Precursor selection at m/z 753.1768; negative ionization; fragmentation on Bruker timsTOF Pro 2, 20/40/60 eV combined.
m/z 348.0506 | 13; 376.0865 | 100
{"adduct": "[2M-H]-", "formula": "C18H19NO6S"}
